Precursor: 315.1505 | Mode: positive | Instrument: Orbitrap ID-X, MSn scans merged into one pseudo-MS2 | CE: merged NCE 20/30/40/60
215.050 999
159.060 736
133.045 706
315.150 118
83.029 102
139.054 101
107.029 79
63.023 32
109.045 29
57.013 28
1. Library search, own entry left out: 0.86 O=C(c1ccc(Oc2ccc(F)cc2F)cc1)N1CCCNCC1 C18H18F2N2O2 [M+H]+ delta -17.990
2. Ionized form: [M+H]+
3. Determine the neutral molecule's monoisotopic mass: 314.1431
4. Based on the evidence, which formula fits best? C18H19FN2O2
5. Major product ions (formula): 215.050 C13H8FO2+, 159.060 C11H8F+, 139.054 C11H7+, 83.029 C5H4F+, 63.023 C5H3+
6. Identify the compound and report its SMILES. C1CNCCN(C(=O)c2ccc(Oc3ccc(F)cc3)cc2)C1
